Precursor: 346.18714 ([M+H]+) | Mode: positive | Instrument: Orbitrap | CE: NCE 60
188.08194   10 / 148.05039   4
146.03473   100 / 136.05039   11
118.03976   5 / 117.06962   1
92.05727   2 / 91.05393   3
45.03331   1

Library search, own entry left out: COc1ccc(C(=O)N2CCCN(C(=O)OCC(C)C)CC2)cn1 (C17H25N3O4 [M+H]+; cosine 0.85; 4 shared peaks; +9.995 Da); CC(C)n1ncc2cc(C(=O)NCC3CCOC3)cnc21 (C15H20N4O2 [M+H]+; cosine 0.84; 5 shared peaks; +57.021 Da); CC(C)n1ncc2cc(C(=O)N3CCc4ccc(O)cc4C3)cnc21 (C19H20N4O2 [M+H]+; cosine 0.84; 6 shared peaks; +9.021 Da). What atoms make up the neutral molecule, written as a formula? C17H23N5O3. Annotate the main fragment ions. 188.08194 C10H10N3O+, 148.05039 C7H6N3O+, 146.03473 C7H4N3O+, 118.03976 C6H4N3+. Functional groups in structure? amide, methoxy, pyridine, piperazine, pyrazole. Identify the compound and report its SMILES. c1c(C(=O)N2CCN(C(=O)COC)CC2)cnc2c1cnn2C(C)C.
